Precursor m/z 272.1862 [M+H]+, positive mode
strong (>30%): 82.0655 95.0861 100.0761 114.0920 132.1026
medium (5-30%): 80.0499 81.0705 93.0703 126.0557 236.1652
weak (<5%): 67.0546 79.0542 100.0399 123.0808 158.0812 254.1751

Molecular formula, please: C14H25NO4. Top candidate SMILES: COC1CC(CO)N(C(=O)CC2(O)CCCCC2)C1. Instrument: Bruker timsTOF Pro 2. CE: 40 eV.
